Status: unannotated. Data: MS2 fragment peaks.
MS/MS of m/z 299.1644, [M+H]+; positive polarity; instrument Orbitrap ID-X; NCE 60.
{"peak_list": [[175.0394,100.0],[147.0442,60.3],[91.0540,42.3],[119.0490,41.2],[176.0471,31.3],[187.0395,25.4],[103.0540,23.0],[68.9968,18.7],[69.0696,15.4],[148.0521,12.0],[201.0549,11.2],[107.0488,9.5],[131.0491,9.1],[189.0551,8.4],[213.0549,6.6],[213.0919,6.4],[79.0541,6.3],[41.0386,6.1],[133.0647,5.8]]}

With [M+H]+ as the ion type, we get M = 299.1644 - 1.0073 = 298.1571.
Accurate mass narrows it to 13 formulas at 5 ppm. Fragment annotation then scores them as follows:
C19H22O3 +0.8 ppm, 100%
C17H24F2S +1.5 ppm, 63%
C12H22N6OS -1.5 ppm, 82%
C14H23ClN4O +3.6 ppm, 63%
Fragment-based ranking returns C19H22O3; error = +0.8 ppm, RDBE = 9.
Top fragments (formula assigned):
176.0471 C10H8O3+, loss of C9H15
175.0394 C10H7O3+, loss of C9H16
147.0442 C9H7O2+, loss of C10H16O
119.0490 C8H7O+, loss of C11H16O2
103.0540 C8H7+, loss of C11H16O3
91.0540 C7H7+, loss of C12H16O3; benzyl/tropylium
69.0696 C5H9+, loss of C14H14O3; prenyl cation
Fragments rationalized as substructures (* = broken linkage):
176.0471 *Cc1cc2ccc(=O)oc2cc1O
175.0394 *Cc1cc2ccc(=O)oc2cc1O
147.0442 *c1cc2ccc(=O)oc2cc1*
69.0696 *CC=C(C)C
Result: Ostruthin | C19H22O3 | CC(C)=CCCC(C)=CCc1cc2ccc(=O)oc2cc1O
What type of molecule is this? Terpene lactones
